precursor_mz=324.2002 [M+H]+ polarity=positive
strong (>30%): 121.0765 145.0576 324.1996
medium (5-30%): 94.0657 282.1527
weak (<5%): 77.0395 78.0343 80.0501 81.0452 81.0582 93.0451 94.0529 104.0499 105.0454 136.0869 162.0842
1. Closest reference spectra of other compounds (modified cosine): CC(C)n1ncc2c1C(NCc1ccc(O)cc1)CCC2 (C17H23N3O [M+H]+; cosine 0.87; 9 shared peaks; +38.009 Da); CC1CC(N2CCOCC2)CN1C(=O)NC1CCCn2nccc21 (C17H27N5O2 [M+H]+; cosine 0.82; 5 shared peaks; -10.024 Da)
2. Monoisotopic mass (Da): 323.1922
3. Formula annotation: C16H23F2N5
4. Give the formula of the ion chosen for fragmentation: C16H24F2N5+
5. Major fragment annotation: 282.1527 C13H18F2N5+; 162.0842 C6H10F2N3+; 145.0576 C6H7F2N2+; 121.0765 C7H9N2+; 94.0657 C6H8N+; 93.0451 C5H5N2+; 81.0452 C4H5N2+
6. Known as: N-{[1-(2,2-difluoroethyl)-1H-pyrazol-4-yl]methyl}-1-(propan-2-yl)-4,5,6,7-tetrahydro-1H-indazol-7-amine
7. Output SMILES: CC(C)n1ncc2c1C(NCc1cnn(CC(F)F)c1)CCC2
8. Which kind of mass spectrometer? Bruker timsTOF Pro 2
9. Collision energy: 20/40/60 eV combined
10. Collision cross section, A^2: 171.5
